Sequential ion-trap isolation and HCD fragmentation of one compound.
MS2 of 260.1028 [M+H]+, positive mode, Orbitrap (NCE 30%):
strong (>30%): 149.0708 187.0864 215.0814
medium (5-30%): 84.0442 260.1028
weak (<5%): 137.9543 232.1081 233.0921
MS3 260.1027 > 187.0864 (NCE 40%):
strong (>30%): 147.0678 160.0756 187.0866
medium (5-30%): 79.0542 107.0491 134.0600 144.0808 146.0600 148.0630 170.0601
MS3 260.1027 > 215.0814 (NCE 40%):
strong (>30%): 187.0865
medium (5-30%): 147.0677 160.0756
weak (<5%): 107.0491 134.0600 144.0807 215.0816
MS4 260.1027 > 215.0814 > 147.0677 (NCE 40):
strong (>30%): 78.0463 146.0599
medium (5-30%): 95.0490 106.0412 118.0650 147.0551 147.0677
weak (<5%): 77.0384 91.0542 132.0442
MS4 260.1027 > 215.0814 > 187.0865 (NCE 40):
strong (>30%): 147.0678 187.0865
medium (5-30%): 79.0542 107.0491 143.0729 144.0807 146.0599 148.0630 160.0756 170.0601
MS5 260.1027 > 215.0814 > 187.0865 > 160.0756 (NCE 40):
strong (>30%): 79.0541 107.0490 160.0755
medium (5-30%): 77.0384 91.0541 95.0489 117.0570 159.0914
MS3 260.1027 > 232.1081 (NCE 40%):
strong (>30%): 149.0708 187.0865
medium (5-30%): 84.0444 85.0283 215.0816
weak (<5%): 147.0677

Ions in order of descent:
C13H14N3O3+ -(C2H3NO2)-> C11H11N2O+
C13H14N3O3+ -(CH3NO)-> C12H11N2O2+ -(CO)-> C11H11N2O+ -(CHN)-> C10H10NO+
C13H14N3O3+ -(CO)-> C12H14N3O2+
FORMULA	C13H13N3O3
SMILES	Cc1ccc2oc(NC3CCC(=O)NC3=O)nc2c1
